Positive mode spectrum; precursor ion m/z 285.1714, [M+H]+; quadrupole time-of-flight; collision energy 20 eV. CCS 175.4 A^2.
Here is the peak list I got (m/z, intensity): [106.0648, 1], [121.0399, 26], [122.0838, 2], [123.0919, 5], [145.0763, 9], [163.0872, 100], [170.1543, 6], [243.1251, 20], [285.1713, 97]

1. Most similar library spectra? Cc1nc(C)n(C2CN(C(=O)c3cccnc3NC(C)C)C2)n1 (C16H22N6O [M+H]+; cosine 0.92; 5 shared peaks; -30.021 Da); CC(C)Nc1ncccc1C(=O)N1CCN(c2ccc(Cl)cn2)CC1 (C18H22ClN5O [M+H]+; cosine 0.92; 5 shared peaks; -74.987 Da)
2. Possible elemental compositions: C16H20N4O (+1.5 ppm), C16H28S2 (+3.1 ppm), C12H26ClFN2O2 (-9.0 ppm), C10H25ClN4O3 (+9.2 ppm); 17 CHNOPSFCl formulas within 10 ppm
3. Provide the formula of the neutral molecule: C16H20N4O
4. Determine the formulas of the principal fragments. 243.1251 C13H15N4O+; 163.0872 C9H11N2O+; 145.0763 C9H9N2+; 123.0919 C7H11N2+; 121.0399 C6H5N2O+
5. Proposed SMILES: CC(C)Nc1ncccc1C(=O)NC(C)c1ccncc1
6. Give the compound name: 2-[(propan-2-yl)amino]-N-[1-(pyridin-4-yl)ethyl]pyridine-3-carboxamide
